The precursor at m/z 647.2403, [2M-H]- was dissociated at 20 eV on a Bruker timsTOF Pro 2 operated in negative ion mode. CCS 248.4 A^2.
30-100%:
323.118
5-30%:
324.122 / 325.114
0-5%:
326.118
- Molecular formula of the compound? C16H21ClN2O3
